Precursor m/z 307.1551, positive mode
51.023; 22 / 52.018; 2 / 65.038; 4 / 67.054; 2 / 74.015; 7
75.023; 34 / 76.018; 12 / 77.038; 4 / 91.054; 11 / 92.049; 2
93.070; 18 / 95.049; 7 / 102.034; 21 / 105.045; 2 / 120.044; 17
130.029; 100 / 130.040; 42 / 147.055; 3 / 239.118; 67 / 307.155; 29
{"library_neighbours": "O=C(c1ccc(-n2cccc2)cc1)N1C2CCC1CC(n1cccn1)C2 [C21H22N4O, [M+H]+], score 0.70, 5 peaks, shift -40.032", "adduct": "[M+H]+", "formula": "C18H18N4O", "precursor_ion": "C18H19N4O+", "fragments": "239.118 C15H15N2O+; 130.029 C8H4NO+; 102.034 C7H4N+; 75.023 C6H3+; 51.023 C4H3+", "smiles": "N#Cc1cccc(C(=O)N2C3CCC2CC(n2cccn2)C3)c1", "instrument": "Orbitrap ID-X, MSn scans merged into one pseudo-MS2", "collision_energy": "stepped or merged NCE 20/30/40/60"}
